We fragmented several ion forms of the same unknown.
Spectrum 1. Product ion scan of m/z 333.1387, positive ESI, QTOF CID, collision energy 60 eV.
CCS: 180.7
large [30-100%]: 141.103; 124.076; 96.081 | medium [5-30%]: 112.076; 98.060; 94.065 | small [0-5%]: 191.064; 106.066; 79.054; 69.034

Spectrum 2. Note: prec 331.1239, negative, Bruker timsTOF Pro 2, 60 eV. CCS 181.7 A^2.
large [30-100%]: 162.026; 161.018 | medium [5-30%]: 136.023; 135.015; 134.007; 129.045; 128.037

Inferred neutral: 332.1314 from 333.1387 as [M+H]+; 332.1312 from 331.1239 as [M-H]-
1. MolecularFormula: C16H20N4O2S
2. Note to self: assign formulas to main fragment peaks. from the [M+H]+ precursor, 141.103 C7H13N2O+; 124.076 C7H10NO+; 112.076 C6H10NO+; 96.081 C6H10N+; 94.065 C6H8N+
3. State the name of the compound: 1-[1-({3-cyano-4H,5H,6H-cyclopenta[b]thiophen-2-yl}carbamoyl)ethyl]pyrrolidine-3-carboxamide
4. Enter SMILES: CC(C(=O)Nc1sc2c(c1C#N)CCC2)N1CCC(C(N)=O)C1
